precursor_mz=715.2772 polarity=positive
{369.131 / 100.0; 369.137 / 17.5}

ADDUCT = [2M+Na]+
FORMULA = C20H18N4O2
INSTRUMENT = Bruker timsTOF Pro 2
COLLISION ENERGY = 20 eV
CCS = 258.4
